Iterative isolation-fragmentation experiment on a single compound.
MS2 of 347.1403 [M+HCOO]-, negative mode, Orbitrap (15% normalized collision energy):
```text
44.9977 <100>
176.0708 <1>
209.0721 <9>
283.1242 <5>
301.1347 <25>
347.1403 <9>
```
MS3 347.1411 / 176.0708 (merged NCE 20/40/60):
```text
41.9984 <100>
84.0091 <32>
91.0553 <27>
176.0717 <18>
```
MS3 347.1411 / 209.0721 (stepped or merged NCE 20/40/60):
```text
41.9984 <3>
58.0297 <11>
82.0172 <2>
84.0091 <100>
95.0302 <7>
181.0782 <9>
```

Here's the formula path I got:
C18H20FN2O4-, minus C8H10FNO2 gives C10H10NO2-
Question: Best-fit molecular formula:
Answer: C17H19FN2O2
Question: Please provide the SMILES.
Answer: c1cc(F)ccc1CNC(=O)NCC(O)Cc1ccccc1
